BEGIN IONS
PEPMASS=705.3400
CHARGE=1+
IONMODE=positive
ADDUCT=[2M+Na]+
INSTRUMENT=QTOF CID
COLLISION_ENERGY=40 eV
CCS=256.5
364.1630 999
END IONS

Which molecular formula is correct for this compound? C19H23N3O3. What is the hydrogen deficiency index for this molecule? 10.
